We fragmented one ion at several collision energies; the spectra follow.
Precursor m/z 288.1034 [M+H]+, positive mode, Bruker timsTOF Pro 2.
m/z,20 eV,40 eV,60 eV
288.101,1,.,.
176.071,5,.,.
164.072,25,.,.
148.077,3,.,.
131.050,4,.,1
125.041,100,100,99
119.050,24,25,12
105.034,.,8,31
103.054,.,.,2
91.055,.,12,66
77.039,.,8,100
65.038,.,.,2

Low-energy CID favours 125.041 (C7H6FO+), whereas high-energy CID favours 77.039 (C6H5+).
- Fragment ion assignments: 125.041 C7H6FO+, 77.039 C6H5+
- Formula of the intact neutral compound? C16H14FNO3
- Structure, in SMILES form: c1(O)ccc(CNC(=O)C2COc3ccccc32)cc1F
